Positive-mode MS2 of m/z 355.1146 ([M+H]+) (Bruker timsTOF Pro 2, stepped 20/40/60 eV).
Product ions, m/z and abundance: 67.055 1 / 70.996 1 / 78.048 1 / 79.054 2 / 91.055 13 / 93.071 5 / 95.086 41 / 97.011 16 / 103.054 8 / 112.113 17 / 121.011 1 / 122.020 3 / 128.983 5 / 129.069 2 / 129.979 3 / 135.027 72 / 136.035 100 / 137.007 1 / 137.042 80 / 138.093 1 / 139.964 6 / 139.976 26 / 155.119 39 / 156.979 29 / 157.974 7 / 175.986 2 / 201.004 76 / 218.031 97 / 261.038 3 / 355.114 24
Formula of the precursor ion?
C16H23N2O3S2+
If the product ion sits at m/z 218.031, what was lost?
C8H11NO
What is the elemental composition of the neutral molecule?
C16H22N2O3S2
2D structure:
CC1CC(NC(=O)NCC2=CCCCC2)c2ccsc2S1(=O)=O
